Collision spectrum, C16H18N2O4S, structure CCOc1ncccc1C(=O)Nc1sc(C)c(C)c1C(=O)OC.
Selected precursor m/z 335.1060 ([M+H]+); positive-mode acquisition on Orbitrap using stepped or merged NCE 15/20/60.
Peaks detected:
abundant [30-100%]: 122.0234 [C6H4NO2+] 140.0340 150.0547 [C8H8NO2+] 154.0319 [C7H8NOS+] 275.0487 [C13H11N2O3S+] 303.0799 [C15H15N2O3S+]
less abundant [5-30%]: 112.0390 168.0656 335.1059 [C16H19N2O4S+]
low abundance [0-5%]: 80.0491 [C5H6N+] 122.0597 [C7H8NO+] 124.0391 [C6H6NO2+] 126.0369 [C6H8NS+] 289.0642 [C14H13N2O3S+]
